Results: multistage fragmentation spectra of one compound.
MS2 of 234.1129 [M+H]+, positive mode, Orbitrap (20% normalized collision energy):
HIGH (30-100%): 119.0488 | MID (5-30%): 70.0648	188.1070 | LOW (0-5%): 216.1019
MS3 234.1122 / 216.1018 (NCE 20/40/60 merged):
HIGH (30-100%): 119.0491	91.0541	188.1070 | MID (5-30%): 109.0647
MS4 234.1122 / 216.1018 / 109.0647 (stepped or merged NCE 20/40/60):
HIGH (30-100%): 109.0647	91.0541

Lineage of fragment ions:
C13H16NO3+, minus H2O gives C13H14NO2+
Neutral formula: C13H15NO3. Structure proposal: Cc1cccc(C(=O)NC2(C(=O)O)CCC2)c1.
